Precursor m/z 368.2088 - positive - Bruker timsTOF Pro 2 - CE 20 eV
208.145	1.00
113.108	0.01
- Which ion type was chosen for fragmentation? [M+H]+
- Possible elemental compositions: C17H34FNO2S2 (+0.1 ppm), C20H25N5O2 (+1.9 ppm), C15H23F2N9 (-8.0 ppm); 35 CHNOPSFCl formulas within 10 ppm
- Which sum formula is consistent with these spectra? C20H25N5O2
- Looking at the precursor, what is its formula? C20H26N5O2+
- Groups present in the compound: tertiary amine; benzene ring; piperazine
- Structure, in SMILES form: Cc1ccc(-c2noc(C(C)N3CCN(Cc4cnoc4C)CC3)n2)cc1
